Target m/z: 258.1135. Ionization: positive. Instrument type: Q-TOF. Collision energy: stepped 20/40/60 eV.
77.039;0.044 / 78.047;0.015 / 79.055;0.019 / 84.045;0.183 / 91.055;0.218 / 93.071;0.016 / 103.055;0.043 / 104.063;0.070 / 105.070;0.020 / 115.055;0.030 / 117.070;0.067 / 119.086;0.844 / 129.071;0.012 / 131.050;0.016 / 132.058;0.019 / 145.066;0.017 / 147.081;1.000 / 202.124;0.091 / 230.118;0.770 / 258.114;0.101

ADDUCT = [M+H-NH3]+
NEUTRAL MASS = 274.1317
FORMULA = C15H18N2O3
FRAGMENTS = 230.118 C14H16NO2+; 147.081 C10H11O+; 119.086 C9H11+
DIAGNOSTIC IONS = 91.055 = benzyl/tropylium; 77.039 = phenyl
SMILES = Cc1cc2c(cc1C)C(C(=O)NC1(C(N)=O)CC1)CO2
